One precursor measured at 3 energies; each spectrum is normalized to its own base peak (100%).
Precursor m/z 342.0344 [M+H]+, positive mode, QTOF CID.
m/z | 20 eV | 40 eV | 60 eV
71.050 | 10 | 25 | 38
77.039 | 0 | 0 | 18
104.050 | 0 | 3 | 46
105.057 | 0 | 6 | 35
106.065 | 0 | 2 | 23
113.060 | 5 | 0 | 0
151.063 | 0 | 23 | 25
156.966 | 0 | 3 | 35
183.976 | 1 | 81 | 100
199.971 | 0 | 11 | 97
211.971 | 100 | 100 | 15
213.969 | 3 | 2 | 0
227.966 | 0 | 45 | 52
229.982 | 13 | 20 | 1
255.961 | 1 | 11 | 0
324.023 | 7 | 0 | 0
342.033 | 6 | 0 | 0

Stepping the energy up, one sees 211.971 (C8H7BrNO+) lose its lead to 183.976 (C7H7BrN+).
Q: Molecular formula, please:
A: C14H16BrNO4
Q: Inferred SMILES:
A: O=C(CC1CCCO1)Nc1cc(C(=O)O)c(Br)cc1C
